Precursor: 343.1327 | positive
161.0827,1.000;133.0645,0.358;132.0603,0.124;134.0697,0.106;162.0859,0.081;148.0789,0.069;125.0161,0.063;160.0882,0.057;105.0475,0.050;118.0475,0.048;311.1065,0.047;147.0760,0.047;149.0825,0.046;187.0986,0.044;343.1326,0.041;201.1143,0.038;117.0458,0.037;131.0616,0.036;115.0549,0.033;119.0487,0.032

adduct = [M+H]+
formula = C18H19ClN4O
rdbe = 11
smiles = Cn1ncc2c(N3CC(CO)C(c4ccc(Cl)cc4)C3)ccnc21
instrument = Bruker timsTOF Pro 2
collision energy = 60 eV
ccs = 185.2
